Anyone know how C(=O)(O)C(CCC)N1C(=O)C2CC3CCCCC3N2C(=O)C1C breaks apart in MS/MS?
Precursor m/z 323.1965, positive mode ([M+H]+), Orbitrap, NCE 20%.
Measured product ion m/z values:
m/z: 124.1119 223.1189 249.1959 277.1910 305.1859 323.1961
RelativeIntensity: 3 2 51 100 10 74
